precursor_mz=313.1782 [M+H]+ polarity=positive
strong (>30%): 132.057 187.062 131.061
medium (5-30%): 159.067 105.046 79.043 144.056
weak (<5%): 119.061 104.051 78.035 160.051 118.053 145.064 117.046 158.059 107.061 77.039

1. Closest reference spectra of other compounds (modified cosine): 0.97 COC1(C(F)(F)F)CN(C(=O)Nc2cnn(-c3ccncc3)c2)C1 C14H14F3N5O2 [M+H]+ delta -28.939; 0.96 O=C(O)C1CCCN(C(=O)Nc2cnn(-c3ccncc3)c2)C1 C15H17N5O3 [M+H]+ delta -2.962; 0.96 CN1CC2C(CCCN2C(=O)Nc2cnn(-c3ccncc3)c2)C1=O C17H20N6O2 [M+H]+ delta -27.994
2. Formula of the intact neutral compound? C16H20N6O
3. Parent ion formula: C16H21N6O+
4. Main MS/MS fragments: 187.062 C9H7N4O+, 159.067 C8H7N4+, 144.056 C8H6N3+, 131.061 C8H7N2+, 119.061 C7H7N2+, 105.046 C6H5N2+, 104.051 C7H6N+, 79.043 C5H5N+
5. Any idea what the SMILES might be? NC1CN(C(=O)Nc2cnn(-c3ccncc3)c2)CC12CCC2
6. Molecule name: 8-amino-N-[1-(pyridin-4-yl)-1H-pyrazol-4-yl]-6-azaspiro[3.4]octane-6-carboxamide
7. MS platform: Bruker timsTOF Pro 2
8. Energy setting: 60 eV
9. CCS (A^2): 187.0
